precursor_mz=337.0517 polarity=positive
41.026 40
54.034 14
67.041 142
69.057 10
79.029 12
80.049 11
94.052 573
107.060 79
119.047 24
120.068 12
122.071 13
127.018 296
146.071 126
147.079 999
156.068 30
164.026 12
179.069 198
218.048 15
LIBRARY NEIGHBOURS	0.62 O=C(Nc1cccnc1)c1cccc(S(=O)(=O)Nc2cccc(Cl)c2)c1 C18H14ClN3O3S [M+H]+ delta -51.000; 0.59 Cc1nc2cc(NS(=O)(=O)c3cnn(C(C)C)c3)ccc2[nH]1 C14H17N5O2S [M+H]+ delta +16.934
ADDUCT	[M+H]+
FORMULA	C14H13ClN4O2S
FRAGMENTS	147.079 C8H9N3+; 146.071 C8H8N3+
SMILES	CCc1nnc2ccc(S(=O)(=O)Nc3ccc(Cl)cc3)cn12
INSTRUMENT	Orbitrap ID-X
COLLISION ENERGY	NCE 60%
